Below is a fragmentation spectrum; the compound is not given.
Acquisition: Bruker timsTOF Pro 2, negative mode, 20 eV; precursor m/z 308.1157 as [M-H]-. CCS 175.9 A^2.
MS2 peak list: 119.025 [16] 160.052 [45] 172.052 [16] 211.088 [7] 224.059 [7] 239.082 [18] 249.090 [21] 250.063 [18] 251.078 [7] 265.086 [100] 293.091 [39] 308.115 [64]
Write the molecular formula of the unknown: C16H15N5O2
Which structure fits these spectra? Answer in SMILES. COc1ccc(NC(=O)c2ccccc2)cc1-n1nnnc1C
